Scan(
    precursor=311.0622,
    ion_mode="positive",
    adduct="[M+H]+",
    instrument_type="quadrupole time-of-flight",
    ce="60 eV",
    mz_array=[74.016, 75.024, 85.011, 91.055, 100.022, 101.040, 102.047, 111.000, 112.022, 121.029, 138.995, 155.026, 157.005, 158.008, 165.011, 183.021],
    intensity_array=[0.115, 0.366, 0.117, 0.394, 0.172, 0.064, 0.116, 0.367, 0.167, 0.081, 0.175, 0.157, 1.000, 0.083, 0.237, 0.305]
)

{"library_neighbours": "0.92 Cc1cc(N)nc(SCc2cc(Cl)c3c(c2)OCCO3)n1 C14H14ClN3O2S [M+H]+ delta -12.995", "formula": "C14H15ClN2O2S", "precursor_ion": "C14H16ClN2O2S+", "groups": "secondary amine; benzene ring; thiazole; aryl chloride", "smiles": "Cc1ncsc1CNCc1cc(Cl)c2c(c1)OCCO2"}
